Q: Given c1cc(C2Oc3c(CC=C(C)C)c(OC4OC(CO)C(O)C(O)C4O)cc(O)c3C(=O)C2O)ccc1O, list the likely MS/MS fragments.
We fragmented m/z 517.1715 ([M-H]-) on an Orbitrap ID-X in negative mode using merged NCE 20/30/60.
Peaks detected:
> 30 %:
355.1162 327.1218 193.0867 [C11H13O3-]
5–30 %:
219.0659 [C12H11O4-] 351.1214 247.0600 [C13H11O5-] 124.0167 [C6H4O3-] 177.0193 [C9H5O4-] 283.1331 [C18H19O3-] 133.0661 151.0766 149.0974 [C10H13O-] 489.1755 [C25H29O10-] 311.1272 177.0559 152.0117 125.0973 175.0764 [C11H11O2-] 369.1322
≤ 5 %:
133.0297 [C8H5O2-]
